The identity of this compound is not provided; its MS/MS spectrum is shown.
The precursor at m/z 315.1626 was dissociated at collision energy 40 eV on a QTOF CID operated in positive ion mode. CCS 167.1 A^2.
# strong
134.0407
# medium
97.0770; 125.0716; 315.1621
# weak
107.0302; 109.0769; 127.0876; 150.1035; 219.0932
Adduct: [M+H]+
Formula: C17H19FN4O
Smiles: Cc1nn(C)cc1C1OCCC1NCc1ccc(F)c(C#N)c1
